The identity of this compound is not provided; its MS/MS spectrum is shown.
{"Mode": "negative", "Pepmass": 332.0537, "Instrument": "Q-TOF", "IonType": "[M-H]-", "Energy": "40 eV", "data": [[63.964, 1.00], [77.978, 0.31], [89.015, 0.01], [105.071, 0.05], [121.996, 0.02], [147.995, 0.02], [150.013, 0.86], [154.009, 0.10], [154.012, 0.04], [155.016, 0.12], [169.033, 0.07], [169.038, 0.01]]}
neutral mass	333.0606
precursor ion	C15H14N3O2S2-
fragments	169.033 C8H9O2S-, 155.016 C7H7O2S-, 150.013 C6H4N3S-, 77.978 CH2O2S-, 63.964 O2S-
formula	C15H15N3O2S2
rdbe	10
groups	sulfone; benzene ring; thiophene; pyrimidine
smiles	O=S(=O)(CCNc1ncnc2sccc12)Cc1ccccc1
